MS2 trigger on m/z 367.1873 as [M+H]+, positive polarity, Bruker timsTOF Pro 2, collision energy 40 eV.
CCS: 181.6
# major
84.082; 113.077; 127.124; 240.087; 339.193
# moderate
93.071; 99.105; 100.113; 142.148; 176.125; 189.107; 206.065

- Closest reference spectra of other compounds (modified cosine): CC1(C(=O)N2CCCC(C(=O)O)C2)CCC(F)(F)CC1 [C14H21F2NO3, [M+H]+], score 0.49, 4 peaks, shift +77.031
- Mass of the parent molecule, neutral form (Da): 366.1789
- Formula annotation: C16H28F2N2O3S
- Precursor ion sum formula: C16H29F2N2O3S+
- Write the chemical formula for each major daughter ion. 240.087 C9H16F2NO2S+; 127.124 C7H15N2+; 113.077 C7H10F+
- SMILES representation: CC(C)CC1C(=O)NCCCN1S(=O)(=O)CC1CCCCC1(F)F
